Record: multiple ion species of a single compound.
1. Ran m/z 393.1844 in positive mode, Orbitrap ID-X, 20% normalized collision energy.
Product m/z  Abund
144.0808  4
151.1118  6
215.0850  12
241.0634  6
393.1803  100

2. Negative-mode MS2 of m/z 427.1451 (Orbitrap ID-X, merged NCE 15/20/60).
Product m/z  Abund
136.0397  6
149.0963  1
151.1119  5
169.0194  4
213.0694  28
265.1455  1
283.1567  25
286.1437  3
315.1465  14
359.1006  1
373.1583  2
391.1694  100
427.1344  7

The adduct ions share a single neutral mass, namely 392.1771 from 393.1844 as [M+H]+; 392.1757 from 427.1451 as [M+Cl]-.
Which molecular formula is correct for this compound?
C20H28N2O4S
Note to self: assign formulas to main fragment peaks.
from the [M+Cl]- precursor, 391.1694 C20H27N2O4S-, 151.1119 C10H15O-
Proposed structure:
Cc1ccc(S(=O)(=O)N(C)C)cc1NC(=O)C12CCC(C)(C(=O)C1)C2(C)C
